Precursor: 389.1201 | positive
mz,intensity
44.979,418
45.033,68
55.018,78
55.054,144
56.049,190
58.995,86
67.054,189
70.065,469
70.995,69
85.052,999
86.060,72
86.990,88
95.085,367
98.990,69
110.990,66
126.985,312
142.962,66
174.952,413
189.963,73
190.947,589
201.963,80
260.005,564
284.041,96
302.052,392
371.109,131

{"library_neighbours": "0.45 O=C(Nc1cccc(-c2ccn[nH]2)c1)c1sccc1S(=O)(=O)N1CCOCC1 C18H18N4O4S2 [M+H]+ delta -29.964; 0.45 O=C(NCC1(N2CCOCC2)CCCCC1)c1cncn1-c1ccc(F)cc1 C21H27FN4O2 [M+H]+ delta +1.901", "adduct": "[M+H]+", "candidate_formulas": "C16H24N2O5S2 (+0.4 ppm), C17H14F6N4 (+1.4 ppm), C10H22F5N4O2PS (+1.8 ppm), C11H19F3N6O4S (-3.2 ppm), C14H29O6PS2 (-3.8 ppm); 81 CHNOPSFCl formulas within 5 ppm", "formula": "C16H24N2O5S2", "smiles": "CC(O)CC1CCCN1C(=O)c1sccc1S(=O)(=O)N1CCOCC1", "instrument": "Orbitrap ID-X, MSn scans merged into one pseudo-MS2", "collision_energy": "NCE 15/20/40/60 merged"}
